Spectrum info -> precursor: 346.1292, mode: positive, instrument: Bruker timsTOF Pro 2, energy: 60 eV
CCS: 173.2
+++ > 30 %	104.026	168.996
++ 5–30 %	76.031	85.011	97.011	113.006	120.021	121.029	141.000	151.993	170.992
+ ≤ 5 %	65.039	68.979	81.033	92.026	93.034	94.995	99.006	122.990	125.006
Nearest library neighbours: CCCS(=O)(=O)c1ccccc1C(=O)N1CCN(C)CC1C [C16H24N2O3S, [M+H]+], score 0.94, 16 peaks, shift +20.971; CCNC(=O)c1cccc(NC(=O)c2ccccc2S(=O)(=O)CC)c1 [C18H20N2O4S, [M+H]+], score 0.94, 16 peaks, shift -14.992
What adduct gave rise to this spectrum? [M+H]+
What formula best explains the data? C16H21F2NO3S
Assigned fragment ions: 168.996 C7H5O3S+, 151.993 C7H4O2S+, 141.000 C6H5O2S+, 122.990 C6H3OS+, 113.006 C5H5OS+, 104.026 C7H4O+, 97.011 C5H5S+, 76.031 C6H4+
Predicted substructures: amide, sulfone, benzene ring
2D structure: CCS(=O)(=O)c1ccccc1C(=O)N(C)C1CCC(F)(F)CC1
